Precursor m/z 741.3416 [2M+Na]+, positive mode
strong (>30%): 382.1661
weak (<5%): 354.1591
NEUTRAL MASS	359.1758
FORMULA	C18H22FN5O2
SMILES	O=C(CCC1CCCOC1)Nc1cc(-n2nnnc2C2CC2)ccc1F
INSTRUMENT	Bruker timsTOF Pro 2
COLLISION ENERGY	stepped 20/40/60 eV
CCS	254.2
